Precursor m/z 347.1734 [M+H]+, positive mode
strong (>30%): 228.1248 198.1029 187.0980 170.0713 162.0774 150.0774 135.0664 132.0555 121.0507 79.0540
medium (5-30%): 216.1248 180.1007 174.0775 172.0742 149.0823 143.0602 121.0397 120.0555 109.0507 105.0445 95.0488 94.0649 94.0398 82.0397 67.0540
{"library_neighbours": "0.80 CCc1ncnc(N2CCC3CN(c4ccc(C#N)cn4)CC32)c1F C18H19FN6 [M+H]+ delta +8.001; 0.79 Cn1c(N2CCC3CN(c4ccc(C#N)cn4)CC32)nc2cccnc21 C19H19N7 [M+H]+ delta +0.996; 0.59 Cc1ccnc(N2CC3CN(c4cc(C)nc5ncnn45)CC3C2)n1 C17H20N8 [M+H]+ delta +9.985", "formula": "C18H18N8", "fragments": "198.1029 C12H12N3+, 170.0713 C10H8N3+, 135.0664 C6H7N4+, 132.0555 C7H6N3+, 79.0540 C6H7+", "smiles": "c1cc(N2CC3CCN(c4nccn5c(C)nnc45)C3C2)ncc1C#N", "instrument": "Orbitrap ID-X", "collision_energy": "NCE 60%"}
